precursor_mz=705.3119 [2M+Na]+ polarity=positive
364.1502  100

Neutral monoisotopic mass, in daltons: 341.1603
Which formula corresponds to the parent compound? C18H22F3NO2
Instrument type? Bruker timsTOF Pro 2
Collision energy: stepped 20/40/60 eV
CCS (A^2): 255.7
